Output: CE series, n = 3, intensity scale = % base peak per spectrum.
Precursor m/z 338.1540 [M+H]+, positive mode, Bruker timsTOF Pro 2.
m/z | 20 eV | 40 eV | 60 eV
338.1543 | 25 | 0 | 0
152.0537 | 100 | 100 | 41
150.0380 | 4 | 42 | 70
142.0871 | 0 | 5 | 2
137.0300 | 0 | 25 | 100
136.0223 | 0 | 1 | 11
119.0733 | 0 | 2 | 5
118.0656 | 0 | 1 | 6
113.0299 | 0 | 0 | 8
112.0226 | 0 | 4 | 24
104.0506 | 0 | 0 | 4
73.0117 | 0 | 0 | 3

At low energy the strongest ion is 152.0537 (C8H10NS+), but at high energy 137.0300 (C7H7NS+) outgrows it.
fragments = 152.0537 C8H10NS+, 150.0380 C8H8NS+, 137.0300 C7H7NS+, 136.0223 C7H6NS+, 112.0226 C5H6NS+
formula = C16H23N3O3S
smiles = COC(=O)N1CCCC(C(=O)NC(c2ncc(C)s2)C2CC2)C1
